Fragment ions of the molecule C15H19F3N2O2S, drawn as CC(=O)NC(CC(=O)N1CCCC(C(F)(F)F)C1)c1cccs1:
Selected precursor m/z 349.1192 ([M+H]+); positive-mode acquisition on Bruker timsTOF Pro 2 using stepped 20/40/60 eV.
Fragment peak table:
{"peak_list": [
  {"MZ": 180.064, "rel_int": 100, "label": "C7H9F3NO+"},
  {"MZ": 117.051, "rel_int": 25, "label": "C6H7F2+"},
  {"MZ": 97.045, "rel_int": 22, "label": "C6H6F+"},
  {"MZ": 152.069, "rel_int": 19, "label": "C6H9F3N+"},
  {"MZ": 137.058, "rel_int": 12, "label": "C6H8F3+"},
  {"MZ": 77.020, "rel_int": 12, "label": "C3H3F2+"},
  {"MZ": 290.083, "rel_int": 11, "label": "C13H15F3NOS+"},
  {"MZ": 137.006, "rel_int": 10}
]}
Ion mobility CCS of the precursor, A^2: 173.8
